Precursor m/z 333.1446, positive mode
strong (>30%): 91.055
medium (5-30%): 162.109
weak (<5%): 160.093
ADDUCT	[M+H]+
NEUTRAL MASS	332.1370
FORMULA	C15H22F2N2O2S
DIAGNOSTIC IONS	91.055 = benzyl/tropylium
GROUPS	tertiary amine; sulfonamide; benzene ring; piperidine
NAME	N-{[1-(2,2-difluoroethyl)piperidin-4-yl]methyl}-1-phenylmethanesulfonamide
SMILES	O=S(=O)(Cc1ccccc1)NCC1CCN(CC(F)F)CC1
INSTRUMENT	Bruker timsTOF Pro 2
COLLISION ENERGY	40 eV
CCS	169.6
